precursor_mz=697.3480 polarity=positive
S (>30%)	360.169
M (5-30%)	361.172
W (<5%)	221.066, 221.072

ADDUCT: [2M+Na]+
NEUTRAL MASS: 337.1790
FORMULA: C20H23N3O2
FRAGMENTS: 360.169 C20H23N3NaO2+
GROUPS: amide; aniline nitrogen; benzene ring; pyridine; piperidine
SMILES: O=C(C1CN(Cc2ccccn2)c2ccccc2O1)N1CCCCC1
INSTRUMENT: Bruker timsTOF Pro 2
COLLISION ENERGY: 20/40/60 eV combined
CCS: 243.8
